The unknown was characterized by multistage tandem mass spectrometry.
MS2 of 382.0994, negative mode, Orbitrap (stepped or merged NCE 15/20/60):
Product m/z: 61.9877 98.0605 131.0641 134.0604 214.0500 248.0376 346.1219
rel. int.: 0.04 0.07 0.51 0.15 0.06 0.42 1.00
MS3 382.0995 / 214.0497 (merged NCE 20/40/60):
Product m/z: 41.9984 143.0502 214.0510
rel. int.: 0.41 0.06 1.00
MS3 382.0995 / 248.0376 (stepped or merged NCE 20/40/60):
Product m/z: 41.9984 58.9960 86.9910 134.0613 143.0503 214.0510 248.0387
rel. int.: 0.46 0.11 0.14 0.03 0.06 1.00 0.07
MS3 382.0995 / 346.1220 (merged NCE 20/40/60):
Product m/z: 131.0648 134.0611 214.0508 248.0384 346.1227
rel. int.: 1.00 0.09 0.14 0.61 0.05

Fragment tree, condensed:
C17H21ClN3O3S-, minus C5H13ClN2S gives C12H8NO3-
C17H21ClN3O3S-, minus C5H11ClN2 gives C12H10NO3S-
C17H21ClN3O3S-, minus ClH gives C17H20N3O3S-
Which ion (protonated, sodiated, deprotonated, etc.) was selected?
[M+Cl]-
Empirical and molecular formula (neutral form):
C17H21N3O3S
Tentative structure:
CCN=C1SC(CC(=O)Nc2ccc(C(C)=O)cc2)C(=O)N1CC
